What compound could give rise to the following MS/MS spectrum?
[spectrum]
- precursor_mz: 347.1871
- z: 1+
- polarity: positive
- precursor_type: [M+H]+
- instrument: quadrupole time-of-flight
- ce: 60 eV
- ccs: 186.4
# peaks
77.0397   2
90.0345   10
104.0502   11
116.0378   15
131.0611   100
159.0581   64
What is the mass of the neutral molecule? 346.1794. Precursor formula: C21H23N4O+. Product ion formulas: 159.0581 C9H7N2O+, 131.0611 C8H7N2+, 116.0378 C7H4N2+, 104.0502 C7H6N+, 90.0345 C6H4N+. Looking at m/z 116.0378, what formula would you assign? C7H4N2+. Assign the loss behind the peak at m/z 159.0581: C12H16N2. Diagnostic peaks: 77.0397 = phenyl. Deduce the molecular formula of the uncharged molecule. C21H22N4O. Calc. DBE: 13. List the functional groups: amide; aniline nitrogen; benzene ring; piperidine; pyrrolidine; imidazole. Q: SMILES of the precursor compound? c1(NC(=O)c2ccc3c(c2)ncn3C)ccccc1N1CC2CCC1C2.
